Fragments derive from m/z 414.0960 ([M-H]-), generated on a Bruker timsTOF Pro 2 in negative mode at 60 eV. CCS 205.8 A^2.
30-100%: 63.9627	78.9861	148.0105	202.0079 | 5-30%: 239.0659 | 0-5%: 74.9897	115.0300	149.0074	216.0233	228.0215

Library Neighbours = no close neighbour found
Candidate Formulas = C20H21N3O3S2 (+2.0 ppm), C16H19ClFN5O5 (-6.3 ppm), C20H14ClN9 (-6.7 ppm), C11H20F2N7O4PS (+7.1 ppm), C18H23Cl2N3O4 (-7.9 ppm); 205 CHNOPSFCl formulas within 10 ppm
Formula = C20H21N3O3S2
Fragments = 239.0659 C14H11N2S-; 202.0079 C9H4N3OS-; 148.0105 C7H4N2S-; 78.9861 CH3O2S-; 63.9627 O2S-
Smiles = CC1(NC(=O)c2cn(Cc3ccccc3)nc2-c2cccs2)CCS(=O)(=O)C1
